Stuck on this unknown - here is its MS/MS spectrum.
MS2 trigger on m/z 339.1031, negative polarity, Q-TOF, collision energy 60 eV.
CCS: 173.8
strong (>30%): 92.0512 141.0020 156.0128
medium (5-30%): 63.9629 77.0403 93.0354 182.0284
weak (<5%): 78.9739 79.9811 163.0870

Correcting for [M-H]-, the parent compound comes out at 339.1031 + 1.0073 = 340.1104 Da.
Candidate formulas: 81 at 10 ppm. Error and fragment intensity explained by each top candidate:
C12H21FN2O6S -0.2 ppm, 100%
C15H20N2O5S +3.2 ppm, 100%
C13H22F2N2O2S2 +3.8 ppm, 100%
C13H17FN6O2S -4.1 ppm, 100%
Tie-break: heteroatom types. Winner C15H20N2O5S (+3.2 ppm, RDBE 7); runner-up C12H21FN2O6S needs more element kinds.
Breaking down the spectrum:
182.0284 C8H8NO2S-, loss of C7H11NO3
156.0128 C6H6NO2S-, loss of C9H13NO3
141.0020 C6H5O2S-, loss of C9H14N2O3
93.0354 C6H5O-, loss of C9H14N2O4S
92.0512 C6H6N-, loss of C9H13NO5S
77.0403 C6H5-, loss of C9H14N2O5S
63.9629 O2S-, loss of C15H19N2O3
Substructures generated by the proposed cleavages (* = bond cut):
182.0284 *C(C)NS(=O)(=O)c1ccccc1
156.0128 *NS(=O)(=O)c1ccccc1
141.0020 *S(=O)(=O)c1ccccc1
93.0354 *C(=O)CC(*)C1CC1
Compound: CC(NS(=O)(=O)c1ccccc1)C(=O)NC(CC(=O)O)C1CC1; Formula: C15H20N2O5S
